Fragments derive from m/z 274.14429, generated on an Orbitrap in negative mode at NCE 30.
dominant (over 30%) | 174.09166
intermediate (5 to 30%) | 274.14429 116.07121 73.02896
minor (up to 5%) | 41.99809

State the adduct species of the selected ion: [M-H]-. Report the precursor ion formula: C16H20NO3-. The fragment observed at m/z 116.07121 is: C5H10NO2-. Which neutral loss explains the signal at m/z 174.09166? C5H8O2. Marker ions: 41.99809 = cyanate. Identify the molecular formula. C16H21NO3. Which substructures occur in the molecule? carboxylic acid; amide; benzene ring. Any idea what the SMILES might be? OC(=O)C(C)C(C)NC(=O)C1CCc2ccccc2C1. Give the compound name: 2-methyl-3-[(1,2,3,4-tetrahydronaphthalen-2-yl)formamido]butanoic acid.
